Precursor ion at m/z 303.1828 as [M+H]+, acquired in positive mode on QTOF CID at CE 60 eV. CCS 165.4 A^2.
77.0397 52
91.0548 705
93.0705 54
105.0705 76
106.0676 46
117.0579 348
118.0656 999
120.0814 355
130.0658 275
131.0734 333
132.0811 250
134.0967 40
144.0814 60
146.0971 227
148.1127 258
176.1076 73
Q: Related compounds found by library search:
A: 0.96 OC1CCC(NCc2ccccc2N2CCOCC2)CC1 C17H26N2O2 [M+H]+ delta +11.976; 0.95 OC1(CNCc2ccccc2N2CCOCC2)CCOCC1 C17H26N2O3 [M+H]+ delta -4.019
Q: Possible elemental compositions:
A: C14H27N2O3P (-1.3 ppm), C9H22N10S (+1.9 ppm), C10H24F2N4O4 (-3.4 ppm), C16H22N4O2 (+4.1 ppm), C9H19FN10O (+9.2 ppm); 18 CHNOPSFCl formulas within 10 ppm
Q: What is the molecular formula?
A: C16H22N4O2
Q: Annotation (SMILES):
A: Cc1nnc(CN(C)Cc2ccccc2N2CCOCC2)o1
